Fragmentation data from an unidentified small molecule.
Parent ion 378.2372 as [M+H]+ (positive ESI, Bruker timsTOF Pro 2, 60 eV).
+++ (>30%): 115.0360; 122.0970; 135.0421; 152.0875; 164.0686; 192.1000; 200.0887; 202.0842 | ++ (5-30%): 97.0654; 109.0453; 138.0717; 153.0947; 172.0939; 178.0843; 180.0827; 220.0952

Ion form [M+H]+; neutral M computed as 378.2372 - 1.0073 = 377.2299.
Formula: C18H30F3N3O2, +2.4 ppm, RDBE 4 (one of 33 candidates at 10 ppm).
The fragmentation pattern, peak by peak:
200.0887 C10H12F2NO+, loss of C8H19FN2O
192.1000 C9H13F3N+, loss of C9H18N2O2
164.0686 C7H9F3N+, loss of C11H22N2O2
152.0875 C9H11FN+, loss of C9H20F2N2O2
135.0421 C6H6F3+, loss of C12H25N3O2
Structure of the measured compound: N-{[4-(dimethylamino)oxan-4-yl]methyl}-9-(trifluoromethyl)-6-azaspiro[3.5]nonane-6-carboxamide, C18H30F3N3O2, C1CC(CNC(=O)N2CCC(C(F)(F)F)C3(CCC3)C2)(N(C)C)CCO1.
